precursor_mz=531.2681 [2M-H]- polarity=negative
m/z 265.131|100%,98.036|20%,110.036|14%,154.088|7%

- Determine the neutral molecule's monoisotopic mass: 266.1379
- Proposed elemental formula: C12H18N4O3
- Major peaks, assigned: 265.131 C12H17N4O3-; 154.088 C8H12NO2-; 110.036 C4H4N3O-; 98.036 C3H4N3O-
- Can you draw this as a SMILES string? CC1(C(=O)NCCc2n[nH]c(=O)[nH]2)CC2CCC1O2
- Which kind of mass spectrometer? Bruker timsTOF Pro 2
- Which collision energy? 60 eV
- Collision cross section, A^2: 224.5
